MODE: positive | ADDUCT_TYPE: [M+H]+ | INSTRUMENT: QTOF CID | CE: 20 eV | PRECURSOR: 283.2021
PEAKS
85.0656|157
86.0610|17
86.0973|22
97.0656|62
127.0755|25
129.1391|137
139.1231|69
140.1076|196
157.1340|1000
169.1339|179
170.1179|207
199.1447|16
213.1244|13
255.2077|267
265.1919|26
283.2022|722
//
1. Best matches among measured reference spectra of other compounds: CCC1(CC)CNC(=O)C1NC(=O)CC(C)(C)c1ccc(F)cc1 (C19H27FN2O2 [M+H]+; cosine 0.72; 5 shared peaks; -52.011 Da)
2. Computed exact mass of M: 282.1943
3. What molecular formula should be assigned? C15H26N2O3
4. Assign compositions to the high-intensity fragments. 255.2077 C14H27N2O2+, 170.1179 C9H16NO2+, 157.1340 C8H17N2O+
5. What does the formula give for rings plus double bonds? 4
6. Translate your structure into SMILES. C1CN(C(=O)CC2CCCCO2)C(C)(CCC)C(=O)N1
